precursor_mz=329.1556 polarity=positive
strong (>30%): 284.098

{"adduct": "[M+H]+", "formula": "C16H20N6S", "fragments": "284.098 C14H14N5S+", "smiles": "CSc1ccc(C(CNc2ncnc3nc[nH]c23)N(C)C)cc1", "instrument": "Bruker timsTOF Pro 2", "collision_energy": "20 eV", "ccs": "182.3"}
